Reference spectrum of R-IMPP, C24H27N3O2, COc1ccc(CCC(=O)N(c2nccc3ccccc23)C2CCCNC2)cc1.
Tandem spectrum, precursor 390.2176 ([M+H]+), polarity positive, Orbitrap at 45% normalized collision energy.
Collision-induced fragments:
84.0806 40 C5H10N+
121.0644 28 C8H9O+
145.0759 24 C9H9N2+
211.1233 100 C14H15N2+
